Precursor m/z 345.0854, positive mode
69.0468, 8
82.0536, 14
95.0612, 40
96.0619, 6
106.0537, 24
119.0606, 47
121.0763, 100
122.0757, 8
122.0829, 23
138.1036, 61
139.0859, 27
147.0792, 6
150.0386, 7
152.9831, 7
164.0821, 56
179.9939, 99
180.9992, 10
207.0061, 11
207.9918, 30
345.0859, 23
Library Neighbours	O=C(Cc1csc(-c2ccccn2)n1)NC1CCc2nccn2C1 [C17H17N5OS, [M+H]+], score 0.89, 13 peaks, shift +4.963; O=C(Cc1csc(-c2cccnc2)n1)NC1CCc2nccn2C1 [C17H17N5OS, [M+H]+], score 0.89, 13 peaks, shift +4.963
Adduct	[M+H]+
Formula	C16H16N4OS2
Fragments	179.9939 C8H6NS2+, 164.0821 C8H10N3O+, 138.1036 C7H12N3+, 121.0763 C7H9N2+, 119.0606 C7H7N2+
Rdbe	11
Smiles	c1sc(-c2ccsc2)nc1CC(=O)NC1CCc2nccn2C1
Name	N-{5H,6H,7H,8H-imidazo[1,2-a]pyridin-6-yl}-2-[2-(thiophen-3-yl)-1,3-thiazol-4-yl]acetamide
Instrument	Bruker timsTOF Pro 2
Collision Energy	40 eV
